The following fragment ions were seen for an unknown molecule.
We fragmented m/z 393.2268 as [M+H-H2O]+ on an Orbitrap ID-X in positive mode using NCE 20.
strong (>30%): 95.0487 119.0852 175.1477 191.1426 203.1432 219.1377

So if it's [M+H-H2O]+, the molecule itself is 393.2268 + 17.0033 = 410.2301 Da.
Even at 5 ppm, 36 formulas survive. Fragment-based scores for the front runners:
C22H34O7 -0.9 ppm, 100%
C23H35FO3S +2.4 ppm, 100%
C13H28F2N10O3 -3.2 ppm, 100%
C23H30N4O3 -4.2 ppm, 100%
C14H32FN8O3P -4.4 ppm, 100%
Result: C22H34O7 (-0.9 ppm, RDBE 6). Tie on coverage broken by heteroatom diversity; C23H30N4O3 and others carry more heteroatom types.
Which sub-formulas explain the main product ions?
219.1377 C14H19O2+, loss of C8H14O4
203.1432 C14H19O+, loss of C8H14O5
191.1426 C13H19O+, loss of C9H14O5
119.0852 C9H11+, loss of C13H22O6
95.0487 C6H7O+, loss of C16H26O5
Substructures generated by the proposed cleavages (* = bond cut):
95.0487 *C(=O)CC(*)(C)C=C
Annotated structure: Isoforskolin (C22H34O7), C=CC1(C)CC(=O)C2(O)C(C)(O1)C(O)C(OC(C)=O)C1C(C)(C)CCC(O)C12C
NP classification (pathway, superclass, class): Terpenoids; Diterpenoids
Where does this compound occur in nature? Excoecaria cochinchinensis
